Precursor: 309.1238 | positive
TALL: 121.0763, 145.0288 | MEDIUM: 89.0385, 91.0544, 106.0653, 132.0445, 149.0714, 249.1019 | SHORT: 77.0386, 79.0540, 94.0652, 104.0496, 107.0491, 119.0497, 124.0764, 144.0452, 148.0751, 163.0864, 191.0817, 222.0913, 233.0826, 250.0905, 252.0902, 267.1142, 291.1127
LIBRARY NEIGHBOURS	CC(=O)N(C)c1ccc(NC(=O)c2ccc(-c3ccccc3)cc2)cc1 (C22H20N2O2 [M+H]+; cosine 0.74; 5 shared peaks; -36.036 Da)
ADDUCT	[M+H]+
FORMULA	C18H16N2O3
PRECURSOR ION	C18H17N2O3+
SMILES	CC(=O)Nc1ccc(NC(=O)c2cc3ccccc3o2)cc1C
INSTRUMENT	Bruker timsTOF Pro 2
COLLISION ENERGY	40 eV
CCS	180.0
